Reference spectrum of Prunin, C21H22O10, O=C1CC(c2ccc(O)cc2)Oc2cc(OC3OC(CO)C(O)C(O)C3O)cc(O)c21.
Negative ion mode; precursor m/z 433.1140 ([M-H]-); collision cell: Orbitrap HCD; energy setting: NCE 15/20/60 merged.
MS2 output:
65.0028/4 (C4HO-)
83.0135/4 (C4H3O2-)
93.0342/5 (C6H5O-)
107.0135/11 (C6H3O2-)
119.0500/32 (C8H7O-)
123.0450/2 (C7H7O2-)
151.0036/28 (C7H3O4-)
177.0191/3 (C9H5O4-)
271.0601/100 (C15H11O5-)
433.1130/6 (C21H21O10-)
